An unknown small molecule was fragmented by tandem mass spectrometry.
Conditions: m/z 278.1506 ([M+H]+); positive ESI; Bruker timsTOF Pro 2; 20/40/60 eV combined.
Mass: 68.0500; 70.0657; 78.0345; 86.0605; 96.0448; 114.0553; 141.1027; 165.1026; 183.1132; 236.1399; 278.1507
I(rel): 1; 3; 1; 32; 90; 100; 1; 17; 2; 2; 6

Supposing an [M+H]+ ion, M works out to 278.1506 - 1.0073 = 277.1433 Da.
Formula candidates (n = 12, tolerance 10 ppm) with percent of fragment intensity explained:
C14H19N3O3 +2.5 ppm, 100%
C12H24NO4P -3.5 ppm, 99%
C8H20N7O2P +6.2 ppm, 100%
Fragment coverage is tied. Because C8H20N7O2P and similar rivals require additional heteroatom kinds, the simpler C14H19N3O3 is chosen (+2.5 ppm; RDBE 7).
Annotated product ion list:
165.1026 C9H13N2O+, loss of C5H7NO2
114.0553 C5H8NO2+, loss of C9H12N2O
96.0448 C5H6NO+, loss of C9H14N2O2
86.0605 C4H8NO+, loss of C10H12N2O2
Fragments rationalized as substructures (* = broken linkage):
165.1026 *N1CCC(Oc2ccncc2)C1
114.0553 *C(=O)CN(C)C(C)=O
96.0448 *Oc1ccncc1
86.0605 *CN(C)C(C)=O
Output: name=N-methyl-N-{2-oxo-2-[(3R)-3-(pyridin-4-yloxy)pyrrolidin-1-yl]ethyl}acetamide; formula=C14H19N3O3; smiles=C(=O)(CN(C)C(C)=O)N1CCC(Oc2ccncc2)C1
